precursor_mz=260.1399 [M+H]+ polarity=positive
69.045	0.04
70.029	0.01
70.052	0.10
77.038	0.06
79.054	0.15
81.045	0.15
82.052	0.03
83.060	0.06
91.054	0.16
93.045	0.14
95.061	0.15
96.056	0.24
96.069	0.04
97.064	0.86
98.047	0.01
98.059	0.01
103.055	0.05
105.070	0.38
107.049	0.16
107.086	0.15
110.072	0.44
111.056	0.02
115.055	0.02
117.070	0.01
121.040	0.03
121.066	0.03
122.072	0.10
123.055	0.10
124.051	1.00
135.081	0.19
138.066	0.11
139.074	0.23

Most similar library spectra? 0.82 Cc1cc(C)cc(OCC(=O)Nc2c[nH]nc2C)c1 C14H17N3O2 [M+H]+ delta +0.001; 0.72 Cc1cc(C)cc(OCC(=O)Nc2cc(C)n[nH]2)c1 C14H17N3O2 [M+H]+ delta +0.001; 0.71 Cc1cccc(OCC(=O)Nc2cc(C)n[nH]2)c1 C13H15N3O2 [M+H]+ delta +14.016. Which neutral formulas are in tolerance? C6H19ClFN7O (+1.0 ppm), C14H17N3O2 (+2.1 ppm), C11H18FN3O3 (-2.3 ppm), C12H22NO3P (-4.3 ppm), C8H19F2N3O4 (-6.7 ppm); 12 CHNOPSFCl formulas within 10 ppm. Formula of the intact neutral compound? C14H17N3O2. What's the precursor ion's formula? C14H18N3O2+. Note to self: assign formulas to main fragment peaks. 135.081 C9H11O+; 124.051 C5H6N3O+; 110.072 C5H8N3+; 107.086 C8H11+; 107.049 C7H7O+; 105.070 C8H9+; 96.056 C4H6N3+; 91.054 C7H7+. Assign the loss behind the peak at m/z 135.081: C5H7N3O. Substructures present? amide, benzene ring, pyrazole. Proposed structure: O(CC(=O)Nc1c[nH]nc1C)c1ccc(C)c(C)c1. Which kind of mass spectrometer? Bruker timsTOF Pro 2. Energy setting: 40 eV. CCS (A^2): 172.4.
